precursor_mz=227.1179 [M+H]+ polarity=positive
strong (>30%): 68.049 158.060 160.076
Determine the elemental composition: C14H14N2O. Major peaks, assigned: 160.076 C10H10NO+, 158.060 C10H8NO+, 68.049 C4H6N+. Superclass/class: Quinolines and derivatives / 8-hydroxyquinolines. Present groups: phenol, tertiary amine, benzene ring, pyridine, alkyne. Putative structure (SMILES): C#CCN(C)Cc1ccc(O)c2ncccc12. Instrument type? Orbitrap ID-X. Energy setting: NCE 30.
